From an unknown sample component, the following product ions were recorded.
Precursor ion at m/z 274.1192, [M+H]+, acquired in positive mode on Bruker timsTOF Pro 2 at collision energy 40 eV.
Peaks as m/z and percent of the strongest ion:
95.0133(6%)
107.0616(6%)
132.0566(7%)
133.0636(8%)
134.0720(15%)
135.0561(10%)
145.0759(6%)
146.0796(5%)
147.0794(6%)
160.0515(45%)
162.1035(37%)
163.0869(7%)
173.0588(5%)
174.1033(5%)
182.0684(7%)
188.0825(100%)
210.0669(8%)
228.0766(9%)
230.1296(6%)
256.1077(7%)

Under [M+H]+, neutral M equals 274.1192 - 1.0073 = 273.1119 Da.
How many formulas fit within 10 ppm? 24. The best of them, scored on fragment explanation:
C14H15N3O3 +2.1 ppm, 96%
C12H20NO4P -3.9 ppm, 87%
C10H19F3NO2P +5.0 ppm, 87%
C8H16N7O2P +5.9 ppm, 85%
C12H12FN7 -6.9 ppm, 84%
Of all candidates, C14H15N3O3 explains the product ions best (+2.1 ppm, RDBE 9).
Can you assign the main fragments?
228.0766 C12H10N3O2+, loss of C2H6O
210.0669 C12H8N3O+, loss of C2H8O2
188.0825 C10H10N3O+, loss of C4H6O2
162.1035 C9H12N3+, loss of C5H4O3
160.0515 C8H6N3O+, loss of C6H10O2
134.0720 C7H8N3+, loss of C7H8O3
132.0566 C7H6N3+, loss of C7H10O3
Parts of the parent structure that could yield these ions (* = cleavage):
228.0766 *C(=O)C1(C(=O)Nc2ccc3cn(*)nc3c2)CC1
210.0669 *Cn1cc2ccc(NC(=O)C3(*)CC3)cc2n1
188.0825 *C(=O)Nc1ccc2cn(CC)nc2c1
162.1035 *Nc1ccc2cn(CC)nc2c1
Hence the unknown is CCn1cc2ccc(NC(=O)C3(C(=O)O)CC3)cc2n1, corresponding to C14H15N3O3.
